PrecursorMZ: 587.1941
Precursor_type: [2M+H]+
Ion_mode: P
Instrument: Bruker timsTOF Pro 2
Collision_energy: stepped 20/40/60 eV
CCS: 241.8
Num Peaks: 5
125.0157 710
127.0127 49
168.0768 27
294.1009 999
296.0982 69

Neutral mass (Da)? 293.0931
Formula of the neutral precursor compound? C14H16ClN3O2
The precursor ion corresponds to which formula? C28H33Cl2N6O4+
Groups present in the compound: lactam, tertiary amine, benzene ring, piperazine, aryl chloride
Suggested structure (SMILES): C1CN2C(=O)C(=O)NCC2CN1Cc1ccc(Cl)cc1
